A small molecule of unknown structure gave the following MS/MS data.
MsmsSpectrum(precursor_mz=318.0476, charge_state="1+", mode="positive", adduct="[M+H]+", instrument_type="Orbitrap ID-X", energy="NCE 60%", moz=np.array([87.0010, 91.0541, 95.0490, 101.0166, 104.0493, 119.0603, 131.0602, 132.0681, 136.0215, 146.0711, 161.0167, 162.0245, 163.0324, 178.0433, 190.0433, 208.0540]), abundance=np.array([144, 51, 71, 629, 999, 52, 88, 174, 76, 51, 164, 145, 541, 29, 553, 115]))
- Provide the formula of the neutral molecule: C13H11N5OS2
- Proposed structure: O=C(CSc1ncn(-c2ccccc2)n1)Nc1nccs1
